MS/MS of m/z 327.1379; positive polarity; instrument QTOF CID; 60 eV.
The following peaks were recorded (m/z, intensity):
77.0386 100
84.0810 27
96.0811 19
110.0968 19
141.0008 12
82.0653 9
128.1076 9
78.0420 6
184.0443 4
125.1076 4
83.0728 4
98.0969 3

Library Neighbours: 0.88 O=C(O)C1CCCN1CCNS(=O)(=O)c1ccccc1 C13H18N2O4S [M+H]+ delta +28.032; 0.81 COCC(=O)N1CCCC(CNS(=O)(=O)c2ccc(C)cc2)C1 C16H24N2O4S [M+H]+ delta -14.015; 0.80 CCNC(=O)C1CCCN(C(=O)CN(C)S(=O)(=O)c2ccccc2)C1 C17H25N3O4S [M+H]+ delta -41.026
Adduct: [M+H]+
Neutral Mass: 326.1300
Formula: C15H22N2O4S
Fragments: 184.0443 C8H10NO2S+, 141.0008 C6H5O2S+, 128.1076 C7H14NO+, 110.0968 C7H12N+, 96.0811 C6H10N+, 84.0810 C5H10N+, 82.0653 C5H8N+, 77.0386 C6H5+
Diagnostic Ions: 84.0810 = tetrahydropyridinium (piperidine type), 77.0386 = phenyl
Smiles: COC(=O)C1CCCCN1CCNS(=O)(=O)c1ccccc1
